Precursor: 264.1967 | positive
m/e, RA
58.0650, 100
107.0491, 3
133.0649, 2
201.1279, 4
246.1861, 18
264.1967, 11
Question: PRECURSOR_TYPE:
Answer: [M+H]+
Question: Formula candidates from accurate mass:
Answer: C9H25N7S (+0.8 ppm), C13H26FNO3 (-0.9 ppm), C16H25NO2 (+3.4 ppm)
Question: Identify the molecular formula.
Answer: C16H25NO2
Question: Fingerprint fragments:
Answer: 58.0650 = dimethyliminium
Question: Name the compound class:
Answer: Organic oxygen compounds > Organooxygen compounds > Alcohols and polyols
Question: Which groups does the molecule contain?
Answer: phenol, alcohol, tertiary amine, benzene ring
Question: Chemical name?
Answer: Desvenlafaxine
Question: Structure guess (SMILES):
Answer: CN(C)CC(c1ccc(O)cc1)C1(O)CCCCC1
Question: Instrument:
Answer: Orbitrap ID-X
Question: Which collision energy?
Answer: NCE 20
